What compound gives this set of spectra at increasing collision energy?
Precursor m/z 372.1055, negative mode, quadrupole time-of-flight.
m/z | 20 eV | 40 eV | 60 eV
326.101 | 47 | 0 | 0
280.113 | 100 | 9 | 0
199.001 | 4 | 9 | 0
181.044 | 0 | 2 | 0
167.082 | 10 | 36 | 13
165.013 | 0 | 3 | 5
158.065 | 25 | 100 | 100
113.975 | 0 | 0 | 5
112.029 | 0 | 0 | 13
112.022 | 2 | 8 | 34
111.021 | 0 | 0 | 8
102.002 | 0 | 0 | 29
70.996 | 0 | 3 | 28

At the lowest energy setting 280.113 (C13H18N3O2S-) is the base peak; at the highest, 158.065 (C7H12NOS-) is.
{"adduct": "[M+HCOO]-", "fragments": "326.101 C14H20N3O2S2-; 280.113 C13H18N3O2S-; 167.082 C8H11N2O2-; 158.065 C7H12NOS-; 112.022 C5H6NS-; 102.002 C3H4NOS-; 70.996 C3H3S-", "formula": "C14H21N3O2S2", "smiles": "Cc1nc(C)c(C(=O)N2CSCC2C(=O)NC(C)(C)C)s1"}
